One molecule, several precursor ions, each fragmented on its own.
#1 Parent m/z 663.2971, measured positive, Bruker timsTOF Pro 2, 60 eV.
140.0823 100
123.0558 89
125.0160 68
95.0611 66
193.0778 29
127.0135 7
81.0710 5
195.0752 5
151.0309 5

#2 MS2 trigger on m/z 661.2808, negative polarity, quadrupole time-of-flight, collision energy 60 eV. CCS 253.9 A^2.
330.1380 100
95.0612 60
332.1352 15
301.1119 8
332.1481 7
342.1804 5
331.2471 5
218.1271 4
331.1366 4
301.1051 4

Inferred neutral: 331.1449 from 663.2971 as [2M+H]+, 331.1440 from 661.2808 as [2M-H]-
FORMULA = C18H22ClN3O
FRAGMENTS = from the [2M+H]+ precursor, 193.0778 C12H14Cl+; 140.0823 C6H10N3O+; 125.0160 C7H6Cl+; 123.0558 C6H7N2O+; 95.0611 C5H7N2+
SMILES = Cc1cc(CC(=O)NC2(c3ccc(Cl)cc3)CCCCC2)n[nH]1
